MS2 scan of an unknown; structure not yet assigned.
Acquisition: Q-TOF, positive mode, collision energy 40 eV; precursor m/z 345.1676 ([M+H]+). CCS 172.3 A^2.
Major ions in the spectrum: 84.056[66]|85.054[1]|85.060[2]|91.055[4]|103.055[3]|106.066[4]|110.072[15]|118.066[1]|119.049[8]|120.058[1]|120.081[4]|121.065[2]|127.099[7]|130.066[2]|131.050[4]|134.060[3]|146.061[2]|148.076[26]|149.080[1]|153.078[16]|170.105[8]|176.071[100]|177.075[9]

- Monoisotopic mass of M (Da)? 344.1597
- Deduce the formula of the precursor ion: C16H21N6O3+
- Annotate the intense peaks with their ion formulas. 176.071 C10H10NO2+; 170.105 C6H12N5O+; 153.078 C6H9N4O+; 148.076 C9H10NO+; 127.099 C5H11N4+; 119.049 C8H7O+; 110.072 C5H8N3+; 84.056 C3H6N3+
- What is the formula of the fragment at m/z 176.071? C10H10NO2+
- From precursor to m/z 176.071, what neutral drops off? C6H11N5O
- Motif-indicating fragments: 91.055 = benzyl/tropylium
- Suggest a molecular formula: C16H20N6O3
- Total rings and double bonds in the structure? 10
- Functional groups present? lactam; urea; benzene ring
- What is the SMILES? CC(NC(=O)NC(C)c1nncn1C)c1ccc2c(c1)NC(=O)CO2
